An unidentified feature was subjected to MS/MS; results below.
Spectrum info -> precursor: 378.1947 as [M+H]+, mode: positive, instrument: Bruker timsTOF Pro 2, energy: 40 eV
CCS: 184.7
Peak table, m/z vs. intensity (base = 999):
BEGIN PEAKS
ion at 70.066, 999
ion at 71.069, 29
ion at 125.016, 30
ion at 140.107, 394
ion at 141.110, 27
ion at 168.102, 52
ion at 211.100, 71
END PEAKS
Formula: C20H28ClN3O2
Smiles: CC(C)C(=O)N1CCCC1C(=O)N1CCN(Cc2ccccc2Cl)CC1
